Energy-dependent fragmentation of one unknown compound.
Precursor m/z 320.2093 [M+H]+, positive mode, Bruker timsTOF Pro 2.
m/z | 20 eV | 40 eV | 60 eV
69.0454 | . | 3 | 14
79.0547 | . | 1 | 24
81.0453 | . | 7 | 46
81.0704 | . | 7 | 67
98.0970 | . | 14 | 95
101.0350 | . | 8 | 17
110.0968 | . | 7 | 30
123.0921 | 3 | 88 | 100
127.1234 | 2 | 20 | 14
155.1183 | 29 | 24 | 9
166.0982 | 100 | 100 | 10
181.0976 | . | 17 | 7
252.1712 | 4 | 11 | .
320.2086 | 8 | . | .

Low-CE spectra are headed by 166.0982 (C8H12N3O+); high-CE spectra are headed by 123.0921 (C7H11N2+).
fragments	252.1712 C13H22N3O2+, 181.0976 C9H13N2O2+, 166.0982 C8H12N3O+, 155.1183 C8H15N2O+, 127.1234 C7H15N2+, 123.0921 C7H11N2+, 110.0968 C7H12N+, 101.0350 C3H5N2O2+
formula	C16H25N5O2
smiles	CC(CNC(=O)N1CC(=O)NC2CCCCC21)Cn1cccn1
